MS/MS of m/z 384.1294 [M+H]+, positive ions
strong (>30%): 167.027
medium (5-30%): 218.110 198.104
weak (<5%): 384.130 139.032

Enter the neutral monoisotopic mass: 383.1212. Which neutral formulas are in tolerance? C17H21NO9 (+1.3 ppm), C18H20ClF2N3O2 (+2.4 ppm), C10H21ClF3N5O5 (+9.9 ppm); 119 CHNOPSFCl formulas within 10 ppm. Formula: C18H20ClF2N3O2. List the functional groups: amide; benzene ring; pyrazole; aryl chloride. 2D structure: CC(C)Cn1ncc(C(=O)NC2CCOc3c(Cl)cccc32)c1C(F)F. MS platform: Bruker timsTOF Pro 2. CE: 20 eV. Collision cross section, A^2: 188.9.
